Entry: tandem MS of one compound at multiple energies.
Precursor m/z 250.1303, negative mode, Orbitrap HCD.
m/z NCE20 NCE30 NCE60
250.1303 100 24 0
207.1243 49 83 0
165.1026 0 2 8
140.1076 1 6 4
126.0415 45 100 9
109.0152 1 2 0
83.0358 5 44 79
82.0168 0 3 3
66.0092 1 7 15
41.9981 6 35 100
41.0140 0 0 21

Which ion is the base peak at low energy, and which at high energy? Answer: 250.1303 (C11H16N5O2-) and 41.9981 (CNO-), respectively.
Question: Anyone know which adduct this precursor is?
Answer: [M-H]-
Question: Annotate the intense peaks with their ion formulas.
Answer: 207.1243 C10H15N4O-; 126.0415 C3H4N5O-; 83.0358 C2H3N4-; 66.0092 C2N3-; 41.9981 CNO-
Question: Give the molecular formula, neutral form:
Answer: C11H17N5O2
Question: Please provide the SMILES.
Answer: NC(=O)c1n[nH]nc1NC(=O)CCC1CCCC1
